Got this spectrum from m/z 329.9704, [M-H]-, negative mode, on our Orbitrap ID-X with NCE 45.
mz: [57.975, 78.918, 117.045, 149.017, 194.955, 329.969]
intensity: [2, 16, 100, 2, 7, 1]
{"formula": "C14H10BrN3S", "precursor_ion": "C14H9BrN3S-", "smiles": "Brc1ccc(-c2nnc(Nc3ccccc3)s2)cc1"}
